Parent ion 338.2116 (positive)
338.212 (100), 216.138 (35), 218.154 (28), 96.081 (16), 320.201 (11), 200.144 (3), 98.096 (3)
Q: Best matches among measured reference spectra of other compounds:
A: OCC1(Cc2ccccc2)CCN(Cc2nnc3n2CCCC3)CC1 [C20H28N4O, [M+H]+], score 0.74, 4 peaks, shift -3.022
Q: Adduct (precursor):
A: [M+H]+
Q: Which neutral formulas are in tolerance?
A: C22H27NO2 (+0.4 ppm), C14H31N3O4S (+2.4 ppm), C16H33Cl2N3 (-2.5 ppm); 12 CHNOPSFCl formulas within 5 ppm
Q: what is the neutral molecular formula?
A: C22H27NO2
Q: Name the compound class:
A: Organic oxygen compounds > Organooxygen compounds > Carbonyl compounds
Q: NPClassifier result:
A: Alkaloids; Lysine alkaloids; Piperidine alkaloids
Q: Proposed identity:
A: lobeline
Q: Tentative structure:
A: CN1C(CC(=O)c2ccccc2)CCCC1CC(O)c1ccccc1
Q: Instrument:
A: Orbitrap ID-X
Q: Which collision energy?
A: NCE 20%
